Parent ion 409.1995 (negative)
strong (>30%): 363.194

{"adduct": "[M+HCOO]-", "neutral_mass": "364.2012", "formula": "C20H24N6O", "fragments": "363.194 C20H23N6O-", "smiles": "n1[nH]c(C2CCN(C(=O)C(C)(C)c3cnc[nH]3)CC2)nc1-c1ccccc1", "instrument": "Orbitrap ID-X", "collision_energy": "NCE 20%"}
